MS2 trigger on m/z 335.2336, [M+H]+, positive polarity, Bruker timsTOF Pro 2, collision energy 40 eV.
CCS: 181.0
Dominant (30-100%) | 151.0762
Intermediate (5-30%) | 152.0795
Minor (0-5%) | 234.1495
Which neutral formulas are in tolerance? C12H30N8OS (0.0 ppm), C19H30N2O3 (+2.0 ppm), C14H31ClN6O (+4.6 ppm), C17H27FN6 (-5.4 ppm), C16H34N2O3S (-8.0 ppm); 16 CHNOPSFCl formulas within 10 ppm
Empirical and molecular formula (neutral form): C19H30N2O3
Can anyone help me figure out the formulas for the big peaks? 151.0762 C9H11O2+
Proposed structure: CCc1cc(C(=O)N2CCC(N3CCOC(C)C3)CC2)oc1CC
